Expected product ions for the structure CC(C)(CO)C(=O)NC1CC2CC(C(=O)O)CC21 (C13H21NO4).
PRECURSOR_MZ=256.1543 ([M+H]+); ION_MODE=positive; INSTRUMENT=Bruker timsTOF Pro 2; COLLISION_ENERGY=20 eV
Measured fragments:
strong (>30%): 93.0702 [C7H9+] 118.0865 [C5H12NO2+] 139.0759 [C8H11O2+] 210.1492 [C12H20NO2+] 238.1443 [C13H20NO3+] 256.1550 [C13H22NO4+]
medium (5-30%): 73.0651 [C4H9O+] 110.0967 [C7H12N+] 121.0651 [C8H9O+] 138.0915 [C8H12NO+] 144.1026 [C7H14NO2+] 156.1021 [C8H14NO2+]
